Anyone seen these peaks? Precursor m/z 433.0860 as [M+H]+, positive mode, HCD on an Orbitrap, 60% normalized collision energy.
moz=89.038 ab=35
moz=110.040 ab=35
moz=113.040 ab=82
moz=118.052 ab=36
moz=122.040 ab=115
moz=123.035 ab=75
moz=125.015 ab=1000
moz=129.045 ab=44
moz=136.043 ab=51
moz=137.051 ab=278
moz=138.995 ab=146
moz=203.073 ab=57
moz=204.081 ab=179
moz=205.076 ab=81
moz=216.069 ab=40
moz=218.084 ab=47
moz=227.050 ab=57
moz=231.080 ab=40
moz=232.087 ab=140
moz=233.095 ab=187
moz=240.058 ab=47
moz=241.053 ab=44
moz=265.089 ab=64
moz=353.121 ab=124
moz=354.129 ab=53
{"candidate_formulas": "C23H14ClFN4O2 (-0.5 ppm), C12H16ClF3N6O6 (+3.5 ppm), C24H17FN2OS2 (+4.8 ppm); 158 CHNOPSFCl formulas within 5 ppm", "formula": "C23H14ClFN4O2", "fragments": "354.129 C22H15FN4+; 353.121 C22H14FN4+; 265.089 C15H10FN4+; 138.995 C7H4ClO+; 125.015 C7H6Cl+", "smiles": "O=C(Cn1c(=O)n2nc(-c3cccc(F)c3)nc2c2ccccc21)c1cccc(Cl)c1"}
